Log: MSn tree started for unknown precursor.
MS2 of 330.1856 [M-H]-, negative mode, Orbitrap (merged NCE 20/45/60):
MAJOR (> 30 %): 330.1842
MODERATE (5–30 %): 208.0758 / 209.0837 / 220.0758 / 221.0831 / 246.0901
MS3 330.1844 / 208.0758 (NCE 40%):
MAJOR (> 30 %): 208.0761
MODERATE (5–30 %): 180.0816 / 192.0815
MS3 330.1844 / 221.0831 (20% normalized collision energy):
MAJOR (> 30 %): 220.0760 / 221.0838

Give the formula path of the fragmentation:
C23H24NO-, minus C9H14 gives C14H10NO-
C23H24NO-, minus C8H13 gives C15H11NO-
formula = C23H25NO
class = Indoles and derivatives / Carbazoles
smiles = CC(C)=CCCC1(C)C=Cc2c(c(C)cc3c2[nH]c2ccccc23)O1
name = C23H25NO
